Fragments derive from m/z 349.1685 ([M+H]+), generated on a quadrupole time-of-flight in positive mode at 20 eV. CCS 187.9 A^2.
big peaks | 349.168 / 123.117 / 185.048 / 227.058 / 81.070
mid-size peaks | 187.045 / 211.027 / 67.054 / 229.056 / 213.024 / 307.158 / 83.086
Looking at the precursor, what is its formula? C19H26ClN2O2+. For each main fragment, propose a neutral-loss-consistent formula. 227.058 C10H12ClN2O2+; 185.048 C8H10ClN2O+; 123.117 C9H15+. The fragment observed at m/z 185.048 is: C8H10ClN2O+. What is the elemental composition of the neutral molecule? C19H25ClN2O2. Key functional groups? amide; benzene ring; aryl chloride. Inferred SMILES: CC(=O)Nc1cc(NC(=O)CC(C2CCC2)C2CCC2)ccc1Cl.
